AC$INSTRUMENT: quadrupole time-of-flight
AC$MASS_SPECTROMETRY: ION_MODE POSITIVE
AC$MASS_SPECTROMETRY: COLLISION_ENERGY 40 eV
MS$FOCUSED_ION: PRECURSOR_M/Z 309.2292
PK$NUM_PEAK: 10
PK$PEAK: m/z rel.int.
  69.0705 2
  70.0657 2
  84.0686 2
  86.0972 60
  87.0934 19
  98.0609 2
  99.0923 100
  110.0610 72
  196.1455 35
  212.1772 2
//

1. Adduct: [M+H]+
2. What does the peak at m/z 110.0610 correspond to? C6H8NO+
3. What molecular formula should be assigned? C16H28N4O2
4. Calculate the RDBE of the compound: 5
5. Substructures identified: amide, primary amine, tertiary amine, piperazine
6. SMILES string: Cc1nc(CN2CCN(C(=O)C(N)C(C)(C)C)CC2)oc1C
7. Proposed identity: (2S)-2-amino-1-{4-[(4,5-dimethyl-1,3-oxazol-2-yl)methyl]piperazin-1-yl}-3,3-dimethylbutan-1-one
